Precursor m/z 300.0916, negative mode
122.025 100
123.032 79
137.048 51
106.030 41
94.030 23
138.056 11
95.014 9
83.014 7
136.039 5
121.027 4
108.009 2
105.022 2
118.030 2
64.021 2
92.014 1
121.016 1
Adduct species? [M-H]-
Formula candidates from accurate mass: C11H13F2N5O3 (+0.8 ppm), C13H17ClFN3O2 (-1.5 ppm), C13H19NO5S (+1.6 ppm), C11H16ClF4N3 (+6.6 ppm), C11H22ClFNO3P (-7.0 ppm); 38 CHNOPSFCl formulas within 10 ppm
Q: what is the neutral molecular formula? C13H19NO5S
Fragmentation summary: 137.048 C7H7NO2-, 122.025 C6H4NO2-, 106.030 C6H4NO-
Identify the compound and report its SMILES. COc1cc(O)cc(NS(=O)(=O)CC2CCCCO2)c1
Which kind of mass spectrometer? Bruker timsTOF Pro 2
Which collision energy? 60 eV
Collision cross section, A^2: 171.0
